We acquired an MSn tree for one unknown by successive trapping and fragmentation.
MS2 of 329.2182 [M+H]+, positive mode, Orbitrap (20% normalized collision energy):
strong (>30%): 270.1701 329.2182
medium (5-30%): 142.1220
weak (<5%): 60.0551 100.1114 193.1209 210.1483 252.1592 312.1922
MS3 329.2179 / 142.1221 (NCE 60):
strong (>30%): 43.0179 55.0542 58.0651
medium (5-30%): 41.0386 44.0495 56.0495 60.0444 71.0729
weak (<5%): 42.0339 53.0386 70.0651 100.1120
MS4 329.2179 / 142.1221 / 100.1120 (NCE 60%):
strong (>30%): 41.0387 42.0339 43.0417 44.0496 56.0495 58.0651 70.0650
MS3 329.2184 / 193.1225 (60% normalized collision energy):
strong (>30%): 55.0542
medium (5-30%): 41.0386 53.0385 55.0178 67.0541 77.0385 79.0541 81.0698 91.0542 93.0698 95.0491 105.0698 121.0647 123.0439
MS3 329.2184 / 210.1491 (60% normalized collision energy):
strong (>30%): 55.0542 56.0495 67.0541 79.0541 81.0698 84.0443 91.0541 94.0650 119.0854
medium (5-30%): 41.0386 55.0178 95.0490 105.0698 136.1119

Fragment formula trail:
C15H29N4O4+, minus C7H13N3O3 gives C8H16NO+, minus C2H2O gives C6H14N+
C15H29N4O4+, minus C3H12N4O2 gives C12H17O2+
C15H29N4O4+, minus C3H9N3O2 gives C12H20NO2+
Molecular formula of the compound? C15H28N4O4
What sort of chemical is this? Carboxylic acids and derivatives / Amino acids, peptides, and analogues
Structure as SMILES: CCC(CC)C(NC(C)=O)C1C(N=C(N)N)CC(C(=O)O)C1O
Library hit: Peramivir
